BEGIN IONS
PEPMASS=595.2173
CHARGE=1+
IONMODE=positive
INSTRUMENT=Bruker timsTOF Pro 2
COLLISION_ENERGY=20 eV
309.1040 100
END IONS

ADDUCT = [2M+Na]+
FORMULA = C16H18N2OS
